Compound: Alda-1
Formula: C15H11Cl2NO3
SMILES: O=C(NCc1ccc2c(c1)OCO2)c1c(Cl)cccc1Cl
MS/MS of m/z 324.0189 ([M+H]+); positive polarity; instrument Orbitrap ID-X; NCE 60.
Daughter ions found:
79.054 9
95.049 8
105.033 4
135.044 100
172.955 8
